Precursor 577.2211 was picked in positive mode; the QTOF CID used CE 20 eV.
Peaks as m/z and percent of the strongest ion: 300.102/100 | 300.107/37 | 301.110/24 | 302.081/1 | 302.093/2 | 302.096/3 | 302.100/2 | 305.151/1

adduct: [2M+Na]+
neutral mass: 277.1148
formula: C12H20FNO3S
